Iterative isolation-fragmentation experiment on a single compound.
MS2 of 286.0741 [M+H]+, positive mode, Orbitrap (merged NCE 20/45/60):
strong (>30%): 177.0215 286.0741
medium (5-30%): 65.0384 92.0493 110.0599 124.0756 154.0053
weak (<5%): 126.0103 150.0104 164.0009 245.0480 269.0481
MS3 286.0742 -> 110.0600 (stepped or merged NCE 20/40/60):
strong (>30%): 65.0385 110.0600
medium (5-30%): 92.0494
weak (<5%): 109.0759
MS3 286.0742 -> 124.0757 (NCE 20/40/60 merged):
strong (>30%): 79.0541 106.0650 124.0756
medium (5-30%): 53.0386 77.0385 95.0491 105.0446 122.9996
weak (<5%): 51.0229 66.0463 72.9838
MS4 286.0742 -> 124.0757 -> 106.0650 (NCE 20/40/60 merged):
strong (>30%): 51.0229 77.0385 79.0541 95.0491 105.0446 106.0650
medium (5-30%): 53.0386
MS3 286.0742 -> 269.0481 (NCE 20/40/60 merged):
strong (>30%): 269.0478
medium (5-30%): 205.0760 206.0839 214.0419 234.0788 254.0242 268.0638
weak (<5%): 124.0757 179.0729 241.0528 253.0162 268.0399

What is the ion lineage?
C15H13ClN3O+ -(H3N)-> C15H10ClN2O+
Give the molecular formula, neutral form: C15H12ClN3O. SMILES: Cc1ccc(-n2c(C)nc3cc(Cl)ccc3c2=O)nc1.
